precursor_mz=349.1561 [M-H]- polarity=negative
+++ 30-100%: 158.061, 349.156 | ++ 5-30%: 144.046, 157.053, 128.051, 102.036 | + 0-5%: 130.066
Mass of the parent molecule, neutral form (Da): 350.1630. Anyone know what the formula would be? C21H22N2O3. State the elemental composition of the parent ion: C21H21N2O3-. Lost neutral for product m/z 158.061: C11H13NO2. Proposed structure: CCOc1ccc(C(C)NC(=O)Cn2ccc(=O)c3ccccc32)cc1. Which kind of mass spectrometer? Bruker timsTOF Pro 2. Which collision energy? stepped 20/40/60 eV. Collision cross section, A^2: 191.5.
